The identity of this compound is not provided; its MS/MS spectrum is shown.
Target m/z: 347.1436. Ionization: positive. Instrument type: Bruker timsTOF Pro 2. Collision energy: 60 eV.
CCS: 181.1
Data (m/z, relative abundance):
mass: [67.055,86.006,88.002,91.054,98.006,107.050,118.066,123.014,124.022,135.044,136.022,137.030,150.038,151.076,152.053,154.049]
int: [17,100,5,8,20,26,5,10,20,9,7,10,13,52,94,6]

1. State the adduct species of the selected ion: [M+H]+
2. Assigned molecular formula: C18H22N2O3S
3. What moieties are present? amide; methoxy; benzene ring; thiazole
4. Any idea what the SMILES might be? COc1ccc(CC(=O)NC2(c3nccs3)CCCC2)cc1OC
